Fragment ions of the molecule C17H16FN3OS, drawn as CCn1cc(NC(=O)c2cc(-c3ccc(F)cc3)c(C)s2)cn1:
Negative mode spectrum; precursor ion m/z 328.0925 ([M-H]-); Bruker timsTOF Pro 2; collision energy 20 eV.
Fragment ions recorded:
>30%: 191.034 [C11H8FS-] 328.094 [C17H15FN3OS-]. 5-30%: 136.051 [C6H6N3O-]. <5%: 108.020 [C4H2N3O-].
CCS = 187.4
